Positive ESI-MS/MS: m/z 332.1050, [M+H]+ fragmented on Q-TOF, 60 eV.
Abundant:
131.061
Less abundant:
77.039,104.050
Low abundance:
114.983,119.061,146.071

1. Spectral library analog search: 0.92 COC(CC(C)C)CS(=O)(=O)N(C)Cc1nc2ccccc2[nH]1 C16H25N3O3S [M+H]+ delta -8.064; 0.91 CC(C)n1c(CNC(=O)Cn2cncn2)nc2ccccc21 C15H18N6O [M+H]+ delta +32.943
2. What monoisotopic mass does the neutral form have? 331.0966
3. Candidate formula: C14H16F3N3OS
4. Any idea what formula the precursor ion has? C14H17F3N3OS+
5. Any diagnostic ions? 77.039 = phenyl
6. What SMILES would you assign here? O=C(CSC(F)(F)F)NCc1nc2ccccc2n1C(C)C
